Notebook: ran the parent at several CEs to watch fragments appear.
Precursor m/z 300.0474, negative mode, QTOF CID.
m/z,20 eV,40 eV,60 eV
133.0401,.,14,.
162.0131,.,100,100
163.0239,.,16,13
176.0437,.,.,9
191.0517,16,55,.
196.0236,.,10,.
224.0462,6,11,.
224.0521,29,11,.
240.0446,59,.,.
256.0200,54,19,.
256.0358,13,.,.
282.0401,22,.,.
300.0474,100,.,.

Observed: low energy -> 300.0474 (C11H14N3O3S2-) base peak; high energy -> 162.0131 (C7H4N3S-) base peak.
adduct	[M-H]-
fragments	282.0401 C11H12N3O2S2-; 256.0358 C10H12N2O2S2-; 162.0131 C7H4N3S-
formula	C11H15N3O3S2
smiles	CCn1c(SCCO)nc2cc(S(N)(=O)=O)ccc21
name	1-ethyl-2-[(2-hydroxyethyl)sulfanyl]-1H-1,3-benzodiazole-5-sulfonamide
